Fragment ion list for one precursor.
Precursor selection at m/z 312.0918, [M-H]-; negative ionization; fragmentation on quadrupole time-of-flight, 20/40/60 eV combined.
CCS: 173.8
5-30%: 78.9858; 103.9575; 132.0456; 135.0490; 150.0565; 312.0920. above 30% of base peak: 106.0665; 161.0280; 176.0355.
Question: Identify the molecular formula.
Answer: C14H19NO5S
Question: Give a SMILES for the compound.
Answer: Cc1cc(NC(=O)CS(=O)(=O)C(C)(C)C)ccc1C(=O)O
